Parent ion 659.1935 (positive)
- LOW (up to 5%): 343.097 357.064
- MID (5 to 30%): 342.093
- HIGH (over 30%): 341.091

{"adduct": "[2M+Na]+", "formula": "C16H15FN2O4", "precursor_ion": "C32H30F2N4NaO8+", "fragments": "341.091 C16H15FN2NaO4+", "rdbe": "10", "instrument": "Bruker timsTOF Pro 2", "collision_energy": "stepped 20/40/60 eV", "ccs": "235.8"}
